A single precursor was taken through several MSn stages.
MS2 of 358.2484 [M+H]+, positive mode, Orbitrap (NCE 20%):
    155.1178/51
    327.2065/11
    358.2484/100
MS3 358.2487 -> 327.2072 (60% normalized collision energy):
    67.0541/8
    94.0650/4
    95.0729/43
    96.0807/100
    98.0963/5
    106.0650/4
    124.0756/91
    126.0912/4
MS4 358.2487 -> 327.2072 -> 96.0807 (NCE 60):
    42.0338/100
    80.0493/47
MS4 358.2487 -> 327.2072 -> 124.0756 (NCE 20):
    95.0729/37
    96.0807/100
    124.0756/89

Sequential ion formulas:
C21H32N3O2+ -(CH5N)-> C20H27N2O2+ -(C14H17NO2)-> C6H10N+
C21H32N3O2+ -(CH5N)-> C20H27N2O2+ -(C13H17NO)-> C7H10NO+
Q: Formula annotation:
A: C21H31N3O2
Q: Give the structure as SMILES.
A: CNC(=O)C1CCN(CC(=O)N2CCC(Cc3ccccc3)CC2)CC1
